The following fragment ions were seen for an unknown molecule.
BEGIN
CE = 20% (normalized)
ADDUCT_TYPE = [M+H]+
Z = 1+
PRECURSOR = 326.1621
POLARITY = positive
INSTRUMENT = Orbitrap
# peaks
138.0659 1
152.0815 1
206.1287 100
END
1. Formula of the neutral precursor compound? C17H19N5O2
2. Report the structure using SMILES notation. c1nc(N2CCC(COc3cc(C#N)ccn3)CC2)ncc1OC
